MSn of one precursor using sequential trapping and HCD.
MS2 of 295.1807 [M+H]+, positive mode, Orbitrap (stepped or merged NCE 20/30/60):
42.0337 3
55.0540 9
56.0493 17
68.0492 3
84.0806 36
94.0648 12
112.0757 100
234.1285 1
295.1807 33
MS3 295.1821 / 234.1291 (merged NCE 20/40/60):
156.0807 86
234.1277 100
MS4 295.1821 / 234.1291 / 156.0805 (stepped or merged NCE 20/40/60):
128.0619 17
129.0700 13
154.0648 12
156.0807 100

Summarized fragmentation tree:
C19H23N2O+, minus C2H7NO gives C17H16N+, minus C6H6 gives C11H10N+
1. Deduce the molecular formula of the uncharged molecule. C19H22N2O
2. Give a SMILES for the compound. O=C(Nc1ccccc1Cc1ccccc1)C1CCNCC1
